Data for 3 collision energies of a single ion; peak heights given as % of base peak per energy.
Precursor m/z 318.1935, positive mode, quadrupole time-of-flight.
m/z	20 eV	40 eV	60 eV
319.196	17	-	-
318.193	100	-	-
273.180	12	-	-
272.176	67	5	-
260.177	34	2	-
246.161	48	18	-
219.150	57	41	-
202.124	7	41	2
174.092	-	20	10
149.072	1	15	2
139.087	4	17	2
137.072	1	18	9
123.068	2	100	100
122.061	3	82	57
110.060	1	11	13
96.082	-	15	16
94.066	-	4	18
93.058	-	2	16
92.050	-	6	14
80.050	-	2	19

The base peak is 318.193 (C16H24N5O2+) when the collision energy is low and 123.068 (C5H7N4+) when it is high.
Question: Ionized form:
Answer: [M+H]+
Question: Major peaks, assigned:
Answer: 219.150 C13H19N2O+; 202.124 C13H16NO+; 174.092 C11H12NO+; 149.072 C8H9N2O+; 139.087 C7H11N2O+; 137.072 C7H9N2O+; 123.068 C5H7N4+; 122.061 C7H8NO+
Question: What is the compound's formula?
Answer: C16H23N5O2
Question: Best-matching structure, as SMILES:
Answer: COc1ccnc(CNC2CCCCC2n2cc(CO)nn2)c1
Question: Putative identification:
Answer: {1-[(1R,2S)-2-{[(4-methoxypyridin-2-yl)methyl]amino}cyclohexyl]-1H-1,2,3-triazol-4-yl}methanol
